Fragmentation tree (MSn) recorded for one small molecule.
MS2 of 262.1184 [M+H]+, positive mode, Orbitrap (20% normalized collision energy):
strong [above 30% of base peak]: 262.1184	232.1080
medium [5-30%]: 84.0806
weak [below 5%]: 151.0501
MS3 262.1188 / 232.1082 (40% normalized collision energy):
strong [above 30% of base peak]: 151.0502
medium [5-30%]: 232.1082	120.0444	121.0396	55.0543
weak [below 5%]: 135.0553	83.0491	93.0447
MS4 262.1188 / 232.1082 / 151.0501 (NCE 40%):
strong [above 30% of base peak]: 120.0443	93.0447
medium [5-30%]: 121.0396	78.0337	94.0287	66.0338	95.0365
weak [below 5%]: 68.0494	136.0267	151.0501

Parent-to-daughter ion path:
C13H16N3O3+, minus CH2O gives C12H14N3O2+, minus C5H7N gives C7H7N2O2+
- Assigned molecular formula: C13H15N3O3
- Structural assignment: c1cc(-c2noc(C3(CC)COC3)n2)c(OC)cn1
- Record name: 4-[5-(3-ethyloxetan-3-yl)-1,2,4-oxadiazol-3-yl]-3-methoxypyridine
